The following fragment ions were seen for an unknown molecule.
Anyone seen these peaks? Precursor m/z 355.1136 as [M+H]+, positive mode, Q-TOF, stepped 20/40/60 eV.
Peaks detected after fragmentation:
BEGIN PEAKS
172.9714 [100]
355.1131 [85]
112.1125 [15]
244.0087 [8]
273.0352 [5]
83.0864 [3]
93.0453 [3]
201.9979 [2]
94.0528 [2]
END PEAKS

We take [M+H]+, so the intact neutral weighs 355.1136 - 1.0073 = 354.1063 Da.
Allowing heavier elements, C15H23BrN4O fits at +2.3 ppm (RDBE 6).
Major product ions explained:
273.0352 C9H14BrN4O+, loss of C6H10
244.0087 C8H11BrN3O+, loss of C7H13N
172.9714 C5H6BrN2+, loss of C10H18N2O
112.1125 C7H14N+, loss of C8H10BrN3O
83.0864 C6H11+, loss of C9H13BrN4O
Structural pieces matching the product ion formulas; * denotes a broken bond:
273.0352 *N1CC(C(=O)NCc2nn(C)cc2Br)C1
172.9714 *Cc1nn(C)cc1Br
83.0864 *C1CCCCC1
Final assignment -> N-[(4-bromo-1-methyl-1H-pyrazol-3-yl)methyl]-1-cyclohexylazetidine-3-carboxamide, C15H23BrN4O, Cn1cc(Br)c(CNC(=O)C2CN(C3CCCCC3)C2)n1
